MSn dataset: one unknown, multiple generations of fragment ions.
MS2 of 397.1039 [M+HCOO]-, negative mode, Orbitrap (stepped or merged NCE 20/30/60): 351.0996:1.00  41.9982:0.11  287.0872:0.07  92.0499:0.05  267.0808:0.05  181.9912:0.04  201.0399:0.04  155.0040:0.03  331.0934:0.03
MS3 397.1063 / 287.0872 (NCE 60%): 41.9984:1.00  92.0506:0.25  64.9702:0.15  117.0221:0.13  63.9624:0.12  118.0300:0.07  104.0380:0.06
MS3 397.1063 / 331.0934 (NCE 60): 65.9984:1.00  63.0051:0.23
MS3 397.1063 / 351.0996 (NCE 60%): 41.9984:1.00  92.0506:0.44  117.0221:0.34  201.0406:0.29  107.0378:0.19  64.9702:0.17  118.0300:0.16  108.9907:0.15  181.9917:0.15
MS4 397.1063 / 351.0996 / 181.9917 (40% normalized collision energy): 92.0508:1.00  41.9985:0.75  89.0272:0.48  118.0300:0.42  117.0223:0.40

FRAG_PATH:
C15H20F3N2O5S-, minus C3H4F2O2 gives C12H16FN2O3S-
C15H20F3N2O5S-, minus CH3FO2 gives C14H17F2N2O3S-
C15H20F3N2O5S-, minus CH2O2 gives C14H18F3N2O3S-, minus C7H14F3N gives C7H4NO3S-
Which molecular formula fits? C14H19F3N2O3S
Give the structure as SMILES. CCCCN(C)S(=O)(=O)c1ccc(NC(=O)CC(F)(F)F)cc1
